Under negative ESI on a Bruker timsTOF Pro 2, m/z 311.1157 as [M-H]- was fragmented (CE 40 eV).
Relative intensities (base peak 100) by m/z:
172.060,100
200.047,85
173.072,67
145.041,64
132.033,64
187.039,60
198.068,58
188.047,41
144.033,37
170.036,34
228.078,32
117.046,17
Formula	C16H16N4O3
Smiles	C1CC1n1c(=O)[nH]c2ccc(C(=O)NCC(=O)NCC#C)cc21
